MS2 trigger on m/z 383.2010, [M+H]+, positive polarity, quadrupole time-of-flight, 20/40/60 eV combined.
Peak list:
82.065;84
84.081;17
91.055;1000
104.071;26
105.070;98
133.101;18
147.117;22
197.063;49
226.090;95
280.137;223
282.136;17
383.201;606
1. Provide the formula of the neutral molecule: C19H30N2O4S
2. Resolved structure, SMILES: CCN(CC(=O)O)C1CCN(S(=O)(=O)c2ccccc2C(C)(C)C)CC1
3. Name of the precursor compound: 2-{[1-(2-tert-butylbenzenesulfonyl)piperidin-4-yl](ethyl)amino}acetic acid
